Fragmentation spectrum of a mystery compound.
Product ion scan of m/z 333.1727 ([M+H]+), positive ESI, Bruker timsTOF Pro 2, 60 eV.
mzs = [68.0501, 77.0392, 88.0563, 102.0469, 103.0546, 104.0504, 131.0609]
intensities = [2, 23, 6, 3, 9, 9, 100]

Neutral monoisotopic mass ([M+H]+): 333.1727 - 1.0073 = 332.1654 Da
Formula: C17H21FN4O2, +1.7 ppm, RDBE 9 (one of 42 candidates at 10 ppm).
The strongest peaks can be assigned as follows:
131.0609 C8H7N2+, loss of C9H15FN2O2
104.0504 C4H7FNO+, loss of C13H15N3O
88.0563 C4H7FN+, loss of C13H15N3O2
Annotation: O=C(C1CC(F)CN1Cc1ccc2cn[nH]c2c1)N1CCOCC1, C17H21FN4O2
